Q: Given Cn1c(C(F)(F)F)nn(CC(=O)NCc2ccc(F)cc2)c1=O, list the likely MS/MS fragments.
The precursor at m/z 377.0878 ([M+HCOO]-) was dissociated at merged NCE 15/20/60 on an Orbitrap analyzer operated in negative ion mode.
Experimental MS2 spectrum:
41.9981 67
44.9978 751
55.0296 42
68.9952 42
85.0401 36
95.0296 33
97.0037 165
97.0201 113
166.0226 75
179.0625 258
191.0388 48
206.0492 70
288.0769 96
309.0676 216
331.0822 999
